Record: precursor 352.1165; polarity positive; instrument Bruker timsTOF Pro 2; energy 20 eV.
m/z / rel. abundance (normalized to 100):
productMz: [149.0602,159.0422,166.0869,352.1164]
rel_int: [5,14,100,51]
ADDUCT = [M+H]+
FORMULA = C18H16F3NO3
PRECURSOR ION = C18H17F3NO3+
FRAGMENTS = 159.0422 C8H6F3+; 149.0602 C9H9O2+
GROUPS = amide; benzene ring; trifluoromethyl
SMILES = O=C(Cc1cccc(C(F)(F)F)c1)NCC1COc2ccccc2O1
